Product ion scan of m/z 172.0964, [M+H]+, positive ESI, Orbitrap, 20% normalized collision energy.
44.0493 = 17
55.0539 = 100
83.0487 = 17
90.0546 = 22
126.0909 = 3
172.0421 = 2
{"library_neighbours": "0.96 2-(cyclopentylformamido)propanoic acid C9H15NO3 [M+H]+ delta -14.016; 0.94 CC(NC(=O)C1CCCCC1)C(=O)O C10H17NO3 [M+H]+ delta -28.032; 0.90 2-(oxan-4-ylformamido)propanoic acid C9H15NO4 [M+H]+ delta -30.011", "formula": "C8H13NO3", "precursor_ion": "C8H14NO3+", "groups": "carboxylic acid; amide", "smiles": "CC(NC(=O)C1CCC1)C(=O)O", "name": "2-(cyclobutylformamido)propanoic acid"}
